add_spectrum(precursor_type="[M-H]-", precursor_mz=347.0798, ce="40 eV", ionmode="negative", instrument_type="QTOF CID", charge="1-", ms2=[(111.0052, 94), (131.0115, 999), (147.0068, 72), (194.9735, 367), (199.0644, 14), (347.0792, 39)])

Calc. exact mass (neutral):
348.0868
Elemental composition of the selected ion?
C13H14F3N4O2S-
Identify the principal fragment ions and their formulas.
194.9735 C6H2F3O2S-; 131.0115 C6H2F3-; 111.0052 C6HF2-
What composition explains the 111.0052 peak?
C6HF2-
Neutral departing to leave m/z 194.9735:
C7H12N4
Q: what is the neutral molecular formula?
C13H15F3N4O2S
Anyone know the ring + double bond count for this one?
7
functional_groups:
sulfonamide; benzene ring; aryl fluoride
Annotated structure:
CC(C)c1nnc(CNS(=O)(=O)c2cc(F)c(F)c(F)c2)n1C
